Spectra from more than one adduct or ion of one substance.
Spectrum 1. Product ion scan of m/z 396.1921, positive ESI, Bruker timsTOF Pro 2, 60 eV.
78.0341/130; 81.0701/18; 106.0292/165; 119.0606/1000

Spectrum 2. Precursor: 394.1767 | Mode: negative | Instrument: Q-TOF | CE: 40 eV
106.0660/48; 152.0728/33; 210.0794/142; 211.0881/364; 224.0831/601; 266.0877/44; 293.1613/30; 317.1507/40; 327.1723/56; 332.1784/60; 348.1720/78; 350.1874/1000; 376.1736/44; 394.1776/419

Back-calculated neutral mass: 395.1848 from 396.1921 as [M+H]+; 395.1840 from 394.1767 as [M-H]-.
Question: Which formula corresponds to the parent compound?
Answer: C22H25N3O4
Question: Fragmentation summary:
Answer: from the [M-H]- precursor, 350.1874 C21H24N3O2-, 348.1720 C21H22N3O2-, 332.1784 C21H22N3O-, 224.0831 C13H10N3O-, 211.0881 C13H11N2O-
Question: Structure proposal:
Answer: O=C(O)C1CCC(C(=O)NCc2ccc(N(C)C(=O)c3ccncc3)cc2)CC1
